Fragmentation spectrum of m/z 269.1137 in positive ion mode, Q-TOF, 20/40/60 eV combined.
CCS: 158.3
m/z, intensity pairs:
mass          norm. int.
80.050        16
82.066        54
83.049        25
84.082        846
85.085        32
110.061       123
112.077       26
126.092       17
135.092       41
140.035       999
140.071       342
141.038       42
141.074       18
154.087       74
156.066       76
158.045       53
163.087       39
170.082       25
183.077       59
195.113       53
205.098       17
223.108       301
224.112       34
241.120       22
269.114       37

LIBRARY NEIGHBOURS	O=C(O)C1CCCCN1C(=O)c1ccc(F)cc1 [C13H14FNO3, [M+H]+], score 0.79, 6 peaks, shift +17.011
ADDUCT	[M+H]+
CANDIDATE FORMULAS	C12H16N2O5 (+1.9 ppm), C13H12N6O (-3.1 ppm), C12H17ClN4O (-9.9 ppm); 23 CHNOPSFCl formulas within 10 ppm
FORMULA	C12H16N2O5
SMILES	COCc1cc(C(=O)N(C2CC2)C(C)C(=O)O)no1
